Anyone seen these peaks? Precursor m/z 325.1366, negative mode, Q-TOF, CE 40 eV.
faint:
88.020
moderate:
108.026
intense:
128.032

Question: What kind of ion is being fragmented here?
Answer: [M-H]-
Question: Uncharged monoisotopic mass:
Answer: 326.1442
Question: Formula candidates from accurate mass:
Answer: C16H20F2N2O3 (-1.0 ppm), C12H16F2N8O (+7.2 ppm), C14H28ClO4P (+7.7 ppm); 45 CHNOPSFCl formulas within 10 ppm
Question: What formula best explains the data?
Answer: C16H20F2N2O3
Question: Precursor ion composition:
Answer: C16H19F2N2O3-
Question: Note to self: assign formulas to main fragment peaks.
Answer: 128.032 C6H4F2N-
Question: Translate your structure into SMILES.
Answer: CCOC1CC(NC(=O)C(=O)Nc2cc(F)cc(F)c2)C1(C)C
